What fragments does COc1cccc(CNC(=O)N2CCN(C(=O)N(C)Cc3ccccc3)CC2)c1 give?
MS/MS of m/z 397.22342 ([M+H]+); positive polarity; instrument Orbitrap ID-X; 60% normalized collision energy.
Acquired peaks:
177.13864 | 2.1; 121.06454 | 3.4; 113.07068 | 6.5; 91.05394 | 100.0; 87.09140 | 5.3; 85.07573 | 6.1; 71.06009 | 2.2; 70.06485 | 3.2
